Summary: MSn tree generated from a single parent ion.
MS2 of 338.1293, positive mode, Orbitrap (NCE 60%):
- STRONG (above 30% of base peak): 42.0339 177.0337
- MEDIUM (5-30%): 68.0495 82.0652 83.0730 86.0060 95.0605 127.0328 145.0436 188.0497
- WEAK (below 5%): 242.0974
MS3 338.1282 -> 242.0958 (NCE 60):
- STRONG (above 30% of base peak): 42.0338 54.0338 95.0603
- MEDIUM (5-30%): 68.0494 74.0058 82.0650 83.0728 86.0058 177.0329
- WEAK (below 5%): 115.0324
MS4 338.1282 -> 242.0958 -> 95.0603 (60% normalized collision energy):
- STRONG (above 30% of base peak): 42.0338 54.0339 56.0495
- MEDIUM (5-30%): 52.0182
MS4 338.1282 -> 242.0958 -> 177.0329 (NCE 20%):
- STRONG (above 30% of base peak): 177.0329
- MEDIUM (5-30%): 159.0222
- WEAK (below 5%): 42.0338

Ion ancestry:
C14H20N5O3S+ -(C4H4N2O)-> C10H16N3O2S+ -(C5H9NO2S)-> C5H7N2+
1. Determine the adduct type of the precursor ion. [M+H]+
2. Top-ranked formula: C14H19N5O3S
3. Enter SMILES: Cc1nc(S(=O)(=O)N2CCCC(Oc3ncccn3)C2)cn1C
